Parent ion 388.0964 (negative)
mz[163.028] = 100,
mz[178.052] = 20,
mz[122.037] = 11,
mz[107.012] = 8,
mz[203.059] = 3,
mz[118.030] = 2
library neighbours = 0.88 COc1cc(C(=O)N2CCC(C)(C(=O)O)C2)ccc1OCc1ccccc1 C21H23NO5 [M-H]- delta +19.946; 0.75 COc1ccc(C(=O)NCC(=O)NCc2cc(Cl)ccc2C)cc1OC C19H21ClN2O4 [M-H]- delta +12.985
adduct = [M-H]-
neutral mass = 389.1030
candidate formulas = C20H20ClNO5 (+1.7 ppm), C11H19N9O3S2 (-4.0 ppm), C9H19ClF2N9O2P (-4.9 ppm), C12H22F6NO2PS (+6.1 ppm); 150 CHNOPSFCl formulas within 10 ppm
formula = C20H20ClNO5
fragments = 203.059 C11H9NO3-; 178.052 C9H8NO3-; 163.028 C8H5NO3-; 107.012 C6H3O2-
rdbe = 11
smiles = COc1cc(C(=O)N2CCC(C(=O)O)C2)ccc1OCc1ccc(Cl)cc1
name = 1-{4-[(4-chlorophenyl)methoxy]-3-methoxybenzoyl}pyrrolidine-3-carboxylic acid
instrument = Bruker timsTOF Pro 2
collision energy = 60 eV
ccs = 202.6
